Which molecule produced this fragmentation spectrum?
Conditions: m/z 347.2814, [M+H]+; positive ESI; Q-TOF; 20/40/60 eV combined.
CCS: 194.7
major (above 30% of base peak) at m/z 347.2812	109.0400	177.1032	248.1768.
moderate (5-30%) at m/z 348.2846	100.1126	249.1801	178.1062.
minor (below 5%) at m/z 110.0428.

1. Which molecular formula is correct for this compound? C20H34N4O
2. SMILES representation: Cc1c(C(=O)NCC(C)(C)N2CCCC(C)C2)cnn1C1CCCC1
